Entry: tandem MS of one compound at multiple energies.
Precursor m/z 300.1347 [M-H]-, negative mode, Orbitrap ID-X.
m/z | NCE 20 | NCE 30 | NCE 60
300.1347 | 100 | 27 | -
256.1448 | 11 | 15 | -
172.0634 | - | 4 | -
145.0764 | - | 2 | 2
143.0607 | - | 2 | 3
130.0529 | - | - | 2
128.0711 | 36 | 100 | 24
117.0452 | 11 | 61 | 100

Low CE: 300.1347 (C16H18N3O3-) most intense. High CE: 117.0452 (C7H5N2-) most intense.
{"fragments": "256.1448 C15H18N3O-, 128.0711 C6H10NO2-, 117.0452 C7H5N2-", "formula": "C16H19N3O3", "smiles": "CC(C(=O)N1CCC(C(=O)O)CC1)n1cnc2ccccc21"}
